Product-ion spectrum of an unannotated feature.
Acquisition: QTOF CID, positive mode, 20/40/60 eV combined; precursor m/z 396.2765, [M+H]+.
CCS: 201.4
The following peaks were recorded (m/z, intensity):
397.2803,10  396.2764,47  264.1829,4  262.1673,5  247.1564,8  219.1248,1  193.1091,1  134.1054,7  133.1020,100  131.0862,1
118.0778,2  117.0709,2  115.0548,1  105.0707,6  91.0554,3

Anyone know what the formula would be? C23H33N5O. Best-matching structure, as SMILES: Cc1cc(C)c(CNC2CCCN(c3cc(N4CCOCC4)ncn3)C2)c(C)c1.
